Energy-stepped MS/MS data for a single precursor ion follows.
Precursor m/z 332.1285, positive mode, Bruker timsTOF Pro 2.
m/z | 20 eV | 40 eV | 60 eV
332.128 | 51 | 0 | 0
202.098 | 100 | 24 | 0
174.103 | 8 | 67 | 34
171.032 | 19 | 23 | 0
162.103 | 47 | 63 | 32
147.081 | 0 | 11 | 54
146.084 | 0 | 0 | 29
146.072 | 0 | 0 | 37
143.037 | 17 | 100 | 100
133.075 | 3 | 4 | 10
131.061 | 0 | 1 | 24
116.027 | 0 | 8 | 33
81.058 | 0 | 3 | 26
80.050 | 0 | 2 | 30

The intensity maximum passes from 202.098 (C11H12N3O+) at low energy to 143.037 (C6H8ClN2+) at high energy.
ADDUCT	[M+H]+
FORMULA	C16H18ClN5O
SMILES	Cc1nn(CC(=O)N(C)c2nc3ccccc3n2C)c(C)c1Cl
